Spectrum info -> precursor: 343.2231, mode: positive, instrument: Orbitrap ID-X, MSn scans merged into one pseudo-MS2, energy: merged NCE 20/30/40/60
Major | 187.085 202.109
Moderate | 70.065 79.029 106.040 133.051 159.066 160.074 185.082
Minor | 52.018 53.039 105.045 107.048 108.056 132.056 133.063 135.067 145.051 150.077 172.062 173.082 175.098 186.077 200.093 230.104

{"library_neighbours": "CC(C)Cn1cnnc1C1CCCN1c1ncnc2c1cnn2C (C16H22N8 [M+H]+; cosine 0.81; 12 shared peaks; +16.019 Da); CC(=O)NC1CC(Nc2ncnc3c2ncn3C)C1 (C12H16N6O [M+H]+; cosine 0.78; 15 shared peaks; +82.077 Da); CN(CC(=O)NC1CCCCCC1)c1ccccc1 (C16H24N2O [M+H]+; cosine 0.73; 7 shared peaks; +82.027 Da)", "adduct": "[M+H]+", "candidate_formulas": "C15H32F2N2O2S (+1.7 ppm), C18H26N6O (-2.9 ppm), C18H31FN2OS (+5.0 ppm); 14 CHNOPSFCl formulas within 5 ppm", "formula": "C18H26N6O", "precursor_ion": "C18H27N6O+", "fragments": "202.109 C10H12N5+, 187.085 C9H9N5+, 133.051 C6H5N4+", "rdbe": "9", "smiles": "Cn1cnc2c(N3CCCC3C(=O)NCC3CCCCC3)ncnc21"}
